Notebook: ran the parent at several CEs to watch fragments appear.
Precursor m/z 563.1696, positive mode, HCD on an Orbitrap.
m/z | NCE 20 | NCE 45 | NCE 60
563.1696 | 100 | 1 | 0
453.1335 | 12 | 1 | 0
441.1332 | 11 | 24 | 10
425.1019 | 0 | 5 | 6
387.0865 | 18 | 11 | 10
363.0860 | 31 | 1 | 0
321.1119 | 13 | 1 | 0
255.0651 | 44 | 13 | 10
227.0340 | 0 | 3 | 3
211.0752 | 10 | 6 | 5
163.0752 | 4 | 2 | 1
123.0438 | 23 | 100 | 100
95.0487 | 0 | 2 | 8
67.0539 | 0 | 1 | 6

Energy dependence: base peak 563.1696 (C34H27O8+) at low CE -> 123.0438 (C7H7O2+) at high CE.
1. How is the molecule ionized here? [M+H]+
2. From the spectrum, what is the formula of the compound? C34H26O8
3. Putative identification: Albanol A
4. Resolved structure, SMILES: C12C=C(C)CC3c4ccc(O)cc4OC(c4ccc(O)cc4O)(Oc4cc(-c5cc6ccc(O)cc6o5)cc(O)c41)C23
5. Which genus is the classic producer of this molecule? Morus
